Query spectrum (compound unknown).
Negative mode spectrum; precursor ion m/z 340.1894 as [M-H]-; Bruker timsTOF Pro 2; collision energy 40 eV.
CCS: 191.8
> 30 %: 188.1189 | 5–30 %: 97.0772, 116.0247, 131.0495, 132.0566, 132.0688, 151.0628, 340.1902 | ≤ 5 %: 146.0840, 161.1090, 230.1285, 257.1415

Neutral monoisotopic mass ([M-H]-): 340.1894 + 1.0073 = 341.1967 Da
Against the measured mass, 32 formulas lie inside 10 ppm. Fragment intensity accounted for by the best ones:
C17H23N7O +0.8 ppm, 100%
C14H24FN7O2 -2.6 ppm, 98%
C15H28N5O2P -4.1 ppm, 98%
Top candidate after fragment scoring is C17H23N7O at +0.8 ppm with RDBE 10.
Peak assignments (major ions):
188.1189 C11H14N3-, loss of C6H8N4O
151.0628 C6H7N4O-, loss of C11H15N3
132.0566 C7H6N3-, loss of C10H16N4O
Structural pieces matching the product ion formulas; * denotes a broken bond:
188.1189 *c1cc(C)nc2c1cnn2C(C)CC
151.0628 *C(=O)NC(C)c1nncn1C
132.0566 *c1cc(C)nc2c1cnn2*
Best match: 1-(butan-2-yl)-6-methyl-N-[1-(4-methyl-4H-1,2,4-triazol-3-yl)ethyl]-1H-pyrazolo[3,4-b]pyridine-4-carboxamide (C17H23N7O), SMILES CCC(C)n1ncc2c(C(=O)NC(C)c3nncn3C)cc(C)nc21
